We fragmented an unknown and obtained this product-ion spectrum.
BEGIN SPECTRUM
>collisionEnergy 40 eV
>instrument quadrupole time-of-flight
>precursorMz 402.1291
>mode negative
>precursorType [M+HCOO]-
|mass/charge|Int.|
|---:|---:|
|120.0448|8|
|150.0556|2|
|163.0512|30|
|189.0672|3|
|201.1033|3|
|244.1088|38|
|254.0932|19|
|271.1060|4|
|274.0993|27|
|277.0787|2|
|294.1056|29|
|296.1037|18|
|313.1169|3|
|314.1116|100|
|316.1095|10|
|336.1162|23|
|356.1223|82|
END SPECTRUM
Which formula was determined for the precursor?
C17H19F3N3O5-
Which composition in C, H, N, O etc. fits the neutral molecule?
C16H18F3N3O3
Substructures:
amide; benzene ring; piperidine; trifluoromethyl
Resolved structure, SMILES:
CC(=O)N1CC(NC(=O)c2cccc(C(N)=O)c2)CCC1C(F)(F)F
